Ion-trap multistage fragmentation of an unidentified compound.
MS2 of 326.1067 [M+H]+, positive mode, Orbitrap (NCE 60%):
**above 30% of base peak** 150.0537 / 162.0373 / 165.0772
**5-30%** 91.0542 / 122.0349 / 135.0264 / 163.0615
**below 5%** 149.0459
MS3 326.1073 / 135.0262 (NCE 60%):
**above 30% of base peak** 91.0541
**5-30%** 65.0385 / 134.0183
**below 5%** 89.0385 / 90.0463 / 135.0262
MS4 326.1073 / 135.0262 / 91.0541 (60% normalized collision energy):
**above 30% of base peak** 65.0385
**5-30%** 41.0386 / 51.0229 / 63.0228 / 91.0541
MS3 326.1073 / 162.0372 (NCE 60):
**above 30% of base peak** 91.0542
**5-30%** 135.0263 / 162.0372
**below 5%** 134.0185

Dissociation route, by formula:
C16H16N5OS+, minus C7H8N4O gives C9H8NS+
Formula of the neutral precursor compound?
C16H15N5OS
Candidate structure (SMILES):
CN(C)c1ncc(NC(=O)c2nc(-c3ccccc3)cs2)cn1
